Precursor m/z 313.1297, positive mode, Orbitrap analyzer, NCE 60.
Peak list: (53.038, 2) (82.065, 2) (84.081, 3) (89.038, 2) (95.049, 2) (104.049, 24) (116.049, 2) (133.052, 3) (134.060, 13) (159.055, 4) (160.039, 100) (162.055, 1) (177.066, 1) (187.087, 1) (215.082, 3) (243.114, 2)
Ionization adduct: [M+H]+
What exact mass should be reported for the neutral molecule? 312.1222
Q: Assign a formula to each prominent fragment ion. 160.039 C9H6NO2+, 159.055 C9H7N2O+, 134.060 C8H8NO+, 104.049 C7H6N+
Key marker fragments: 84.081 = tetrahydropyridinium (piperidine type)
Neutral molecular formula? C16H16N4O3
What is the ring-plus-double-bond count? 11
Canonical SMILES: Cc1ccc2oc(C(=O)N3CCCCC3c3ncon3)cc2n1
